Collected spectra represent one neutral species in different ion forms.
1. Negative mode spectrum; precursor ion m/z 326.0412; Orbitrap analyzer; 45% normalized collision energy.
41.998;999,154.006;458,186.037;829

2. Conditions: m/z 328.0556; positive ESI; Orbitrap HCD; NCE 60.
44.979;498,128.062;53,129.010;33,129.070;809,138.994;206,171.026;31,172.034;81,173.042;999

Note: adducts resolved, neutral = 327.0485 from 326.0412 as [M-H]-; 327.0483 from 328.0556 as [M+H]+.
formula: C18H14ClNOS
fragments: from the [M+H]+ precursor, 173.042 C11H9S+; 172.034 C11H8S+; 171.026 C11H7S+; 138.994 C7H4ClO+
smiles: O=C(NCc1ccccc1-c1ccsc1)c1cccc(Cl)c1
